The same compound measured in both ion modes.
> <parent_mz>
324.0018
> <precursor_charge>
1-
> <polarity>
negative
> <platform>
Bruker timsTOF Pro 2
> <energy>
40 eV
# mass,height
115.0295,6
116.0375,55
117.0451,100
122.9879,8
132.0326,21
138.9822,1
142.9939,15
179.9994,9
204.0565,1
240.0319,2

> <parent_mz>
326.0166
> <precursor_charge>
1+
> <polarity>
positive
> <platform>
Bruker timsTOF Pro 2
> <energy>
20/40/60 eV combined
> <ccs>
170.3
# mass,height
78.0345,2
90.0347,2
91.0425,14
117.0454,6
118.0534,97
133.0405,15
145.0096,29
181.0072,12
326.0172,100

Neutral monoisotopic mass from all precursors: 325.0091 from 324.0018 as [M-H]-; 325.0093 from 326.0166 as [M+H]+.
Formula: C13H9ClFN3O2S
Fragments: from the [M-H]- precursor, 122.9879 C6H2ClN-; 117.0451 C7H5N2-; 116.0375 C7H4N2-; 115.0295 C7H3N2-
Smiles: O=S(=O)(Nc1ccc(Cl)cc1F)c1c[nH]c2ncccc12
Name: N-(4-chloro-2-fluorophenyl)-1H-pyrrolo[2,3-b]pyridine-3-sulfonamide
